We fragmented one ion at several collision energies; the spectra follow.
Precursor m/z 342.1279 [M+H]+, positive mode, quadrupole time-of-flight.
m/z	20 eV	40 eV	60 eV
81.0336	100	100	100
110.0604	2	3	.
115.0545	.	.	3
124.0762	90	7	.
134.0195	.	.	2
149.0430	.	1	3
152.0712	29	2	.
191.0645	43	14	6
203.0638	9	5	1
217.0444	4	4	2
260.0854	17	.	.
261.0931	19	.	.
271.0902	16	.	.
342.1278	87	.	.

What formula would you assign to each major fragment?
260.0854 C13H14N3OS+, 191.0645 C10H11N2S+, 152.0712 C8H10NO2+, 124.0762 C7H10NO+, 81.0336 C5H5O+
Elemental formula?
C18H19N3O2S
What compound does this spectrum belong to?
2-{[(furan-2-yl)methyl](methyl)amino}-N-(4-methyl-5-phenyl-1,3-thiazol-2-yl)acetamide
Q: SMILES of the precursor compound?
C(C(=O)Nc1nc(C)c(-c2ccccc2)s1)N(C)Cc1ccco1
